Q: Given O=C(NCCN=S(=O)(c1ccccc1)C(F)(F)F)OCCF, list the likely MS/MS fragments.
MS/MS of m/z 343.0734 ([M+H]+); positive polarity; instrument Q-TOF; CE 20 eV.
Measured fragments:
tall:
134.0616,88.0400
medium:
343.0744,279.0416,125.0059
short:
210.0198
